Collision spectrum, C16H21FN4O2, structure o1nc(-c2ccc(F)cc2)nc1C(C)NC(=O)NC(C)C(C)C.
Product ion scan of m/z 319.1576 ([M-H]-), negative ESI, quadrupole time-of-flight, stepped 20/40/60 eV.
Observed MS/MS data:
intense (above 30% of base peak) | 85.0413 [C3H5N2O-]
moderate (5-30%) | 189.0451,189.0478 [C10H6FN2O-],155.1168
CCS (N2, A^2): 173.9
